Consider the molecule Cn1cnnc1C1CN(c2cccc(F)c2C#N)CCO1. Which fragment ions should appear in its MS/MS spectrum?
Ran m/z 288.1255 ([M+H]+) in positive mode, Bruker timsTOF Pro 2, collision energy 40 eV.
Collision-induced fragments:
m/z 84.0559, intensity 0.13; m/z 109.0450, intensity 0.04; m/z 122.0408, intensity 0.06; m/z 135.0479, intensity 0.06; m/z 136.0561, intensity 0.10; m/z 146.0405, intensity 0.08; m/z 147.0365, intensity 0.09; m/z 148.0562, intensity 0.05; m/z 149.0517, intensity 0.47; m/z 150.0720, intensity 0.16;
m/z 163.0673, intensity 1.00; m/z 175.0670, intensity 0.11; m/z 176.0747, intensity 0.06; m/z 177.0465, intensity 0.11; m/z 177.0826, intensity 0.20; m/z 187.0671, intensity 0.14; m/z 191.0623, intensity 0.46; m/z 205.0778, intensity 0.09
Collision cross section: 158.5
